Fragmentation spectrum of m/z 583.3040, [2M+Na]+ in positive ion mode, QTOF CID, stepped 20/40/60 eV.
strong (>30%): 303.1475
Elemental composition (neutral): C18H20N2O.
